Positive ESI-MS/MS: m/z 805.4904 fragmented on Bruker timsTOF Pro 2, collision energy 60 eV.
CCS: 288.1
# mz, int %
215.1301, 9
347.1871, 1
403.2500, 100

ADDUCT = [2M+H]+
FORMULA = C25H30N4O
FRAGMENTS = 403.2500 C25H31N4O+; 215.1301 C12H15N4+
SMILES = CC(C)(C)c1ccc(CCC(=O)N2CCn3c(Cc4ccccc4)nnc3C2)cc1
NAME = 1-{3-benzyl-5H,6H,7H,8H-[1,2,4]triazolo[4,3-a]pyrazin-7-yl}-3-(4-tert-butylphenyl)propan-1-one
